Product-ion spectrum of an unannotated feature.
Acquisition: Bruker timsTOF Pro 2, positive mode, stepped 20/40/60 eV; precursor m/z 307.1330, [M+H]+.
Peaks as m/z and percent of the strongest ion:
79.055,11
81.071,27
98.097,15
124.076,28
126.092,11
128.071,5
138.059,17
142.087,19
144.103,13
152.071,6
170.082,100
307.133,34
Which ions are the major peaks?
170.082 C8H12NO3+, 144.103 C7H14NO2+, 142.087 C7H12NO2+, 138.059 C4H12NO2S+, 126.092 C7H12NO+, 124.076 C7H10NO+, 98.097 C6H12N+, 81.071 C6H9+
Which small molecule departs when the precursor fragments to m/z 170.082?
C4H11NO2S
Write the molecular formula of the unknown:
C12H22N2O5S
Structure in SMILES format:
C1CC(C(=O)O)C(C)CN1C(=O)NCC(C)S(C)(=O)=O
